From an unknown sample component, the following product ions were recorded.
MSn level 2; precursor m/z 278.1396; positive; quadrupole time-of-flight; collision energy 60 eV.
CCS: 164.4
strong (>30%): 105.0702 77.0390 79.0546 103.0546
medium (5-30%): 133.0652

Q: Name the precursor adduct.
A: [M+H]+
Q: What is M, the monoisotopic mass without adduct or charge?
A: 277.1314
Q: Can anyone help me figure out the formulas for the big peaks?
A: 133.0652 C9H9O+; 105.0702 C8H9+; 103.0546 C8H7+; 77.0390 C6H5+
Q: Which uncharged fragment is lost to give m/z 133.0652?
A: C6H11NO3
Q: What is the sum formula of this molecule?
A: C15H19NO4
Q: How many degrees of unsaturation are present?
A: 7
Q: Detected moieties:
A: carboxylic acid; amide; benzene ring; morpholine
Q: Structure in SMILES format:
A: Cc1cc(C)cc(C(=O)N2CCOC(CC(=O)O)C2)c1
